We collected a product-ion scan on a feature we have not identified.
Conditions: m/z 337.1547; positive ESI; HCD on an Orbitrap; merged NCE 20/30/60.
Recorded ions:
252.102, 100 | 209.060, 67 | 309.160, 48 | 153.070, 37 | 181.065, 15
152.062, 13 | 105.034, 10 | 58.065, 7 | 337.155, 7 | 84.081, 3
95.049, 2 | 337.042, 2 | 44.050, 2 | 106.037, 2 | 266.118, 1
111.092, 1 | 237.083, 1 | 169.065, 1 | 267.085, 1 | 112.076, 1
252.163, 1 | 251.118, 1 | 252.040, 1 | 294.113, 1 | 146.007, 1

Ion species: [M+H]+. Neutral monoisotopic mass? 336.1474. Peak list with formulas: 309.160 C19H21N2O2+, 252.102 C16H14NO2+, 209.060 C14H9O2+. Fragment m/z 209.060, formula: C14H9O2+. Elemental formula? C20H20N2O3. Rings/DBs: 12. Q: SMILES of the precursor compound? CC1(C)C(=O)NCCN1C(=O)c1ccc(C(=O)c2ccccc2)cc1.
